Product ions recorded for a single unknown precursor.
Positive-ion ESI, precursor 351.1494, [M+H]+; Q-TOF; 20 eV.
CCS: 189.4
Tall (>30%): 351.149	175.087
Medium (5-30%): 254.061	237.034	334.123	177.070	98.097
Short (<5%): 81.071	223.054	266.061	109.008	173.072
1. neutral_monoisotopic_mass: 350.1413
2. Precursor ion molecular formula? C16H23N4O3S+
3. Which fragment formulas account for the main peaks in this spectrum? 334.123 C16H20N3O3S+, 254.061 C10H12N3O3S+, 237.034 C10H9N2O3S+, 175.087 C10H11N2O+, 98.097 C6H12N+, 81.071 C6H9+
4. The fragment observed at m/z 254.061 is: C10H12N3O3S+
5. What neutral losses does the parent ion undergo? H3N (ammonia) to 334.123
6. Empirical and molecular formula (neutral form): C16H22N4O3S
7. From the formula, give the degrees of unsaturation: 8
8. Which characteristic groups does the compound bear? methoxy; primary amine; sulfonamide; benzene ring; pyrazole
9. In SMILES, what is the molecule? COc1ccccc1-n1cc(S(=O)(=O)NC2CCCC2CN)cn1
10. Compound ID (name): N-[2-(aminomethyl)cyclopentyl]-1-(2-methoxyphenyl)-1H-pyrazole-4-sulfonamide
